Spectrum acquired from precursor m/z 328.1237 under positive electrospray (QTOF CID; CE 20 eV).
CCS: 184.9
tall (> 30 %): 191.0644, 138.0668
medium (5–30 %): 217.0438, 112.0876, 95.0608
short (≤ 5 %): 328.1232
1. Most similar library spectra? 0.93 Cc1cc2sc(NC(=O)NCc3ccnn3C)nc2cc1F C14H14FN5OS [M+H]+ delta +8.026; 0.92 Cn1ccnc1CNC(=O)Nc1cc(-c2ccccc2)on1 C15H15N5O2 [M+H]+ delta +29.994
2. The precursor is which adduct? [M+H]+
3. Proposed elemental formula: C16H17N5OS
4. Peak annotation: 191.0644 C10H11N2S+, 138.0668 C6H8N3O+, 112.0876 C5H10N3+
5. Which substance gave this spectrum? 1-[(1-methyl-1H-imidazol-2-yl)methyl]-3-[5-(2-methylphenyl)-1,3-thiazol-2-yl]urea
6. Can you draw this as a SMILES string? Cc1ccccc1-c1cnc(NC(=O)NCc2nccn2C)s1
